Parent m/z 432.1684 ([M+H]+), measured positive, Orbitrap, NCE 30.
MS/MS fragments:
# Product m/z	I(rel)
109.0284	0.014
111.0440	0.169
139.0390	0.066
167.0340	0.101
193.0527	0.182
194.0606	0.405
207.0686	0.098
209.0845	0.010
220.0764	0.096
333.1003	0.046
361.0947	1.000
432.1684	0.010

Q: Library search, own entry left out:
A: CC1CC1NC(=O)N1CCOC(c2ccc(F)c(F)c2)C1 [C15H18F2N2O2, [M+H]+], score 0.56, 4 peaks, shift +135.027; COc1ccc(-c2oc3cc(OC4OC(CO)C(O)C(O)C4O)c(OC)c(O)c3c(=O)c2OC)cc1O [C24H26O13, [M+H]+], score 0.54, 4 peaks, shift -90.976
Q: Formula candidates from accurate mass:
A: C17H31F2NO5S2 (-0.1 ppm), C22H26ClN3O4 (-0.1 ppm), C23H22ClN7 (-3.2 ppm); 80 CHNOPSFCl formulas within 5 ppm
Q: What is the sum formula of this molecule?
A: C22H26ClN3O4
Q: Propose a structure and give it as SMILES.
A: O=C(COc1coc(CN2CCN(c3cccc(Cl)c3)CC2)cc1=O)N1CCCC1
